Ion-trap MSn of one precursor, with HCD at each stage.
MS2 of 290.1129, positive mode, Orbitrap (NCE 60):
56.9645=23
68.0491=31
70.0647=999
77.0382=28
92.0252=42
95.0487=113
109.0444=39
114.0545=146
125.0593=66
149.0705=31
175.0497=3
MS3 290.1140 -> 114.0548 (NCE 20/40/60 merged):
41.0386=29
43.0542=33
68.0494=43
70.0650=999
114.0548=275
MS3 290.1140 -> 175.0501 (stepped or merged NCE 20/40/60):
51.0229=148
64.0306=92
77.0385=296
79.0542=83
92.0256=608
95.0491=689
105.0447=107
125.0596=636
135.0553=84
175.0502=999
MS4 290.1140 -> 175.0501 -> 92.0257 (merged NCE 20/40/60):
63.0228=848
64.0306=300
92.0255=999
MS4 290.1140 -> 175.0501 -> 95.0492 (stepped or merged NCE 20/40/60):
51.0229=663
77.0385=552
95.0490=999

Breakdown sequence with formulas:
C14H16N3O4+ -(C9H8N2O2)-> C5H8NO2+
C14H16N3O4+ -(C5H9NO2)-> C9H7N2O2+ -(C3H3N2O)-> C6H4O+
C14H16N3O4+ -(C5H9NO2)-> C9H7N2O2+ -(C3N2O)-> C6H7O+
Adduct	[M+H]+
Formula	C14H15N3O4
Smiles	c1(-c2noc(N3CCCC3C(=O)O)n2)cccc(OC)c1
